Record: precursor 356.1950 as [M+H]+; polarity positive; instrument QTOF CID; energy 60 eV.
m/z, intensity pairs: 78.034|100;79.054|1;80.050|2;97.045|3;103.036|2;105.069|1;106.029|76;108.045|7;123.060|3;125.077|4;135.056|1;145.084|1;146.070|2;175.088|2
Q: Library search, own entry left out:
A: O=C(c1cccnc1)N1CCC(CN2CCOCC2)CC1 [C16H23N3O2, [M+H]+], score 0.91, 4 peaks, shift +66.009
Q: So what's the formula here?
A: C18H24F3N3O
Q: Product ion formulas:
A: 125.077 C8H10F+; 108.045 C6H6NO+; 106.029 C6H4NO+; 78.034 C5H4N+
Q: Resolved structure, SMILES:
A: c1ccncc1C(=O)N1CCC(NCC2CCC(C(F)(F)F)CC2)C1
